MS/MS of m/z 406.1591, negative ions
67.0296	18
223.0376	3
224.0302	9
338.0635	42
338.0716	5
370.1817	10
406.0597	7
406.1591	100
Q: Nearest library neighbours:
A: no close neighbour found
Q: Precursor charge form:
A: [M+Cl]-
Q: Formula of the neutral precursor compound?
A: C22H26FNO3
Q: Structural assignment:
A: Cc1cc(C)cc(C(O)CNC(=O)C2(c3ccc(F)cc3)CCOCC2)c1
Q: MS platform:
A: Orbitrap ID-X, MSn scans merged into one pseudo-MS2
Q: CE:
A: stepped or merged NCE 15/20/40/60
